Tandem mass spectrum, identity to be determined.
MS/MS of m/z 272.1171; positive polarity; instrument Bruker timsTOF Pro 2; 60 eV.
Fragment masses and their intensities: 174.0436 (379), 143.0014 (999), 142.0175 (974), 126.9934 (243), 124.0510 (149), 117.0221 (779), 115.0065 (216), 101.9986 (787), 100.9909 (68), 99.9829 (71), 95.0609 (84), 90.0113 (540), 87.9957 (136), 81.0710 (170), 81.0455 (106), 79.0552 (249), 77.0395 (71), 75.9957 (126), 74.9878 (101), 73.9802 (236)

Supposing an [M+H]+ ion, M works out to 272.1171 - 1.0073 = 271.1098 Da.
21 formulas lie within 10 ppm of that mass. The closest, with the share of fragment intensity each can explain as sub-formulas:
C12H18ClN3O2 +3.9 ppm, 100%
C11H18N3O3P +4.6 ppm, 100%
C10H14FN5O3 +6.5 ppm, 95%
C10H22FNO2S2 +8.2 ppm, 50%
C15H14FN3O -8.4 ppm, 56%
NOTE: C12H18ClN3O2 and C11H18N3O3P tie on coverage -> reporting C12H18ClN3O2 (+3.9 ppm, RDBE 5)
Identify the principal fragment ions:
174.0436 C6H9ClN3O+, loss of C6H10O
143.0014 C5H4ClN2O+, loss of C7H15NO
142.0175 C5H5ClN3+, loss of C7H14O2
117.0221 C4H6ClN2+, loss of C8H13NO2
115.0065 C4H4ClN2+, loss of C8H15NO2
101.9986 C3H3ClN2+, loss of C9H16NO2
79.0552 C6H7+, loss of C6H12ClN3O2
These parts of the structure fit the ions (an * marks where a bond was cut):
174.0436 *N(C)c1nc(OC)ncc1Cl
143.0014 *c1nc(OC)ncc1Cl
142.0175 *c1ncc(Cl)c(N(*)C)n1
115.0065 *c1ncc(Cl)c(*)n1
Correct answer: COc1ncc(Cl)c(N(C)CC2(O)CCCC2)n1 with formula C12H18ClN3O2
